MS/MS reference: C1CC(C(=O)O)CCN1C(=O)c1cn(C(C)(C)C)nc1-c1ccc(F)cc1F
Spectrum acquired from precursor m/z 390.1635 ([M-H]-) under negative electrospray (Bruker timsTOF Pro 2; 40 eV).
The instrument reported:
Intense [over 30%]: [151.0876 [C8H11N2O-] 258.1044 [C14H13FN3O-] 270.1041 290.1113 [C15H14F2N3O-] 390.1630 [C20H22F2N3O3-]]
Moderate [5 to 30%]: [128.0711 [C6H10NO2-] 136.0196 159.0339 202.0408 203.0994 [C12H12FN2-] 207.1497]
Faint [up to 5%]: [205.0217 [C10H3F2N2O-] 215.0987 [C13H12FN2-] 240.0686 269.0965 326.1700]
Collision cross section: 205.6
